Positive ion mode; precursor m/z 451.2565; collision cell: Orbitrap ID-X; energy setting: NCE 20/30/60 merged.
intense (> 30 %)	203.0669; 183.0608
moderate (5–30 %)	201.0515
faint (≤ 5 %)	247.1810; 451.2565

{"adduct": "[M+H]+", "formula": "C28H32F2N2O", "smiles": "Fc1ccc(C(OCCN2CCN(CCCc3ccccc3)CC2)c2ccc(F)cc2)cc1", "name": "Vanoxerine"}
